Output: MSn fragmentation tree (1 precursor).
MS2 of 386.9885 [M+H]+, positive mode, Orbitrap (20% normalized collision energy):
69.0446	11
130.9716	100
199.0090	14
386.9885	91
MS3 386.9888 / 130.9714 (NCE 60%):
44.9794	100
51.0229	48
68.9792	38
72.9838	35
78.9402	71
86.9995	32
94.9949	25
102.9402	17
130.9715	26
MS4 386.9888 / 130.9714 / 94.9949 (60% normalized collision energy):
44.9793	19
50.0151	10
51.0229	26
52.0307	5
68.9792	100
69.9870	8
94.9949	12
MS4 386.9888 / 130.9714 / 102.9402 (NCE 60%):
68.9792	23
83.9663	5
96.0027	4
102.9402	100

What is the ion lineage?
C16H14Cl3N2OS+, minus C11H10Cl2N2O gives C5H4ClS+, minus ClH gives C5H3S+
C16H14Cl3N2OS+, minus C11H10Cl2N2O gives C5H4ClS+, minus C2H4 gives C3ClS+
Candidate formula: C16H13Cl3N2OS
Structure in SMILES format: Clc1ccc(C(Cn2ccnc2)OCc2ccsc2Cl)c(Cl)c1
What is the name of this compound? Tioconazole
